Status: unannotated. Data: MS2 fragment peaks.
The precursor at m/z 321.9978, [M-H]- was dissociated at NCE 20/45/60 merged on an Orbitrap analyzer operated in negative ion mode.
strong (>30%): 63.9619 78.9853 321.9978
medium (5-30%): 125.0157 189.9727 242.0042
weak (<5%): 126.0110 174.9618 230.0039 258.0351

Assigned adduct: [M-H]-. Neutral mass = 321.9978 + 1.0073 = 323.0051 Da.
43 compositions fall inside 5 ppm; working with C11H14ClNO4S2 (-0.6 ppm; RDBE 5).
Formulas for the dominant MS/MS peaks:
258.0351 C11H13ClNO2S-, loss of sulfur dioxide (O2S)
242.0042 C10H9ClNO2S-, loss of CH4O2S
189.9727 C6H5ClNO2S-, loss of C5H8O2S
78.9853 CH3O2S-, loss of C10H10ClNO2S
63.9619 O2S-, loss of C11H13ClNO2S
The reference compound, CC1(NS(=O)(=O)c2ccc(Cl)cc2)CCS(=O)(=O)C1, has the formula C11H14ClNO4S2.
